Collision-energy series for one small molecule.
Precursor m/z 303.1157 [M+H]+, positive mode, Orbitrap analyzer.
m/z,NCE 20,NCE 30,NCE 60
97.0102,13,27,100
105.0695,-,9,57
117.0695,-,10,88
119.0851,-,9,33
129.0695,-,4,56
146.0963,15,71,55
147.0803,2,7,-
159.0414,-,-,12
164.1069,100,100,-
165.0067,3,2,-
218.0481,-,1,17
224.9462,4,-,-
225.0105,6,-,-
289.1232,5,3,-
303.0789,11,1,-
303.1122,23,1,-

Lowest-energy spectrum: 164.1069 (C10H14NO+) on top. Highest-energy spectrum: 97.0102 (C5H5S+) on top.
Annotate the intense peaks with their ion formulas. 164.1069 C10H14NO+; 146.0963 C10H12N+; 129.0695 C10H9+; 119.0851 C9H11+; 117.0695 C9H9+; 105.0695 C8H9+; 97.0102 C5H5S+. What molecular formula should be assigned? C16H18N2O2S. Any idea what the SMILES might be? N(Cc1cccs1)C(=O)NCC1Cc2ccccc2CO1.
